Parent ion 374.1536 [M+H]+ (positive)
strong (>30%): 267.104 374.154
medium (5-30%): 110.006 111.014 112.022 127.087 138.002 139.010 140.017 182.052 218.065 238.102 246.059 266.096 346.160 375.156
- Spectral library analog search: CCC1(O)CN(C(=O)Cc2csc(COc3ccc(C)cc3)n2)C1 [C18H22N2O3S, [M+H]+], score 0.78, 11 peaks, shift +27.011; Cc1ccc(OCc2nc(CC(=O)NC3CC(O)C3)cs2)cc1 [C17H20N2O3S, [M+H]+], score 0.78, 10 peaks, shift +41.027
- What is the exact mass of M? 373.1460
- Deduce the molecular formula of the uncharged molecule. C19H23N3O3S
- What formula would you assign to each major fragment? 266.096 C12H16N3O2S+, 139.010 C6H5NOS+, 127.087 C6H11N2O+
- RDB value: 10
- What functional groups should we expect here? amide; lactam; benzene ring; piperazine; thiazole
- Identify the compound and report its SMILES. CCC1C(=O)NCCN1C(=O)Cc1csc(COc2ccc(C)cc2)n1
- Give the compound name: 3-ethyl-4-(2-{2-[(4-methylphenoxy)methyl]-1,3-thiazol-4-yl}acetyl)piperazin-2-one
- Instrument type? Bruker timsTOF Pro 2
- Energy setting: stepped 20/40/60 eV
- CCS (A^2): 196.8
